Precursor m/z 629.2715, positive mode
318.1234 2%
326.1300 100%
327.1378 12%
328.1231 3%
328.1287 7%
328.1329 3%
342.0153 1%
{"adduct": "[2M+Na]+", "neutral_mass": "303.1405", "formula": "C16H21N3OS", "precursor_ion": "C32H42N6NaO2S2+", "fragments": "326.1300 C16H21N3NaOS+", "rdbe": "8", "instrument": "Bruker timsTOF Pro 2", "collision_energy": "20/40/60 eV combined", "ccs": "235.4"}
